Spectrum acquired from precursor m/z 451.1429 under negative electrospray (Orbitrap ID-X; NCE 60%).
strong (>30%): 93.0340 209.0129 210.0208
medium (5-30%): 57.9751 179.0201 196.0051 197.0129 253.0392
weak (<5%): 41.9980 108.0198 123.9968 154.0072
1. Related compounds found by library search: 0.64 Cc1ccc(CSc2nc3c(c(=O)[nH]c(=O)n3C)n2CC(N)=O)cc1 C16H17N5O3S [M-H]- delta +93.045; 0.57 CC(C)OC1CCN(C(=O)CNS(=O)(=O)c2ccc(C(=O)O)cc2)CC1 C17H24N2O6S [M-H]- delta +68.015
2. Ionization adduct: [M-H]-
3. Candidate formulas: C29H19F3N2 (+0.3 ppm), C20H22F2N4O6 (-1.2 ppm), C12H24ClF3N8O5 (-1.9 ppm), C16H34Cl2N2O6S (-2.8 ppm), C23H24N4O4S (-3.6 ppm); 136 CHNOPSFCl formulas within 5 ppm
4. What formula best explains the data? C23H24N4O4S
5. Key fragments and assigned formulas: 209.0129 C7H5N4O2S-; 197.0129 C6H5N4O2S-; 93.0340 C6H5O-
6. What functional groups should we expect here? alcohol; thioether; benzene ring; imidazole; pyrimidine
7. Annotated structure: c1cccc(CCSc2nc3c(c(=O)[nH]c(=O)n3C)n2CC(O)COc2ccccc2)c1
